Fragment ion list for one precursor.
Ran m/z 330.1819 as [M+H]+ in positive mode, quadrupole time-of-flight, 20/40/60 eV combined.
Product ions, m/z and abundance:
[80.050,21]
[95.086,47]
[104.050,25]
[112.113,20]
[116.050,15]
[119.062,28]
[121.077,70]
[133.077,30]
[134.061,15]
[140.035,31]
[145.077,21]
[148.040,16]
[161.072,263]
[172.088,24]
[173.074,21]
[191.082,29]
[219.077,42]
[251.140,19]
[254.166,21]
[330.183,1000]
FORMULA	C18H23N3O3
SMILES	CN1C(=O)COC(C(=O)N2CC3(CCCC3)C2)C1c1cccnc1
NAME	rac-(5R,6S)-6-{2-azaspiro[3.4]octane-2-carbonyl}-4-methyl-5-(pyridin-3-yl)morpholin-3-one
